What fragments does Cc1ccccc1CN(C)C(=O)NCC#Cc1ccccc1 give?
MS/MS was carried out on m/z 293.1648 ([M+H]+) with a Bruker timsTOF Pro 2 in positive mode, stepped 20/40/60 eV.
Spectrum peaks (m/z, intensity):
(77.039 9.8) "C6H5+",
(79.055 8.4) "C6H7+",
(103.055 6.2) "C8H7+",
(105.071 100.0) "C8H9+",
(162.092 2.6) "C10H12NO+",
(293.165 37.8) "C19H21N2O+"
